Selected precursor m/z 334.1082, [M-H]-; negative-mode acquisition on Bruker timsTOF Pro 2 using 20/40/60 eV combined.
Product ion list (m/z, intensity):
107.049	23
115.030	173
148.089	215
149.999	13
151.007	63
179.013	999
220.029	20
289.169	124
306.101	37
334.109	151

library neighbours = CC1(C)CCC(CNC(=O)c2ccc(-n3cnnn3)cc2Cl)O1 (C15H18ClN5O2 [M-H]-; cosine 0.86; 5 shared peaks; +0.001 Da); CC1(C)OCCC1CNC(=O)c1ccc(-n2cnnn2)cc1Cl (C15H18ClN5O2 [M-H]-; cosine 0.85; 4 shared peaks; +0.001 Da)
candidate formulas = C15H18ClN5O2 (+1.7 ppm), C10H23FNO8P (+2.8 ppm), C21H18FNS (+3.2 ppm); 68 CHNOPSFCl formulas within 10 ppm
formula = C15H18ClN5O2
fragments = 179.013 C7H4ClN4-
groups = amide; benzene ring; aryl chloride
smiles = n1nncn1-c1ccc(C(=O)NC2CCOC(C)(C)C2)c(Cl)c1
name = 2-chloro-N-(2,2-dimethyloxan-4-yl)-4-(1H-1,2,3,4-tetrazol-1-yl)benzamide
